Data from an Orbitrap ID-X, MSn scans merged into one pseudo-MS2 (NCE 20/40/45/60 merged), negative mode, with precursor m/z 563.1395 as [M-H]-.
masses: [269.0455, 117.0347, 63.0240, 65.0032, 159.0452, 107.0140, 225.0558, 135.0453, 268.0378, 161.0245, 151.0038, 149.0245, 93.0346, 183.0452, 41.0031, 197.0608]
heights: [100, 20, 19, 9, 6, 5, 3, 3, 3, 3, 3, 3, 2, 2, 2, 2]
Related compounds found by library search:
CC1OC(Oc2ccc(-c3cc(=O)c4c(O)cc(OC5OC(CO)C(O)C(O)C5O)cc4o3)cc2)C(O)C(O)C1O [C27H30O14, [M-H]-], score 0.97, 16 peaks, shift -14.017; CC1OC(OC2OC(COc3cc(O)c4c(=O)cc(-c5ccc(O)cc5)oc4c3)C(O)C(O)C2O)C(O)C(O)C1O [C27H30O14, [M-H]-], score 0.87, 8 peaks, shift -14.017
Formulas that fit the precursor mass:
C21H29ClN4O12 (-0.5 ppm), C29H26FN2O7P (+1.1 ppm), C26H28O14 (-2.0 ppm), C34H23F3N2OS (-2.7 ppm); 381 CHNOPSFCl formulas within 5 ppm
Formula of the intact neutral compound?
C26H28O14
What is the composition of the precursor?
C26H27O14-
What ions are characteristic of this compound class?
151.0038 = flavonoid A-ring RDA ion (1,3A-)
How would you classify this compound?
Phenylpropanoids and polyketides > Flavonoids > Flavonoid glycosides
Best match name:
apiin
Translate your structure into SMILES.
O=c1cc(-c2ccc(O)cc2)oc2cc(OC3OC(CO)C(O)C(O)C3OC3OCC(O)(CO)C3O)cc(O)c12
Documented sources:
Petroselinum crispum, Linum salsoloides, Limonium axillare, Lens culinaris and 1 more
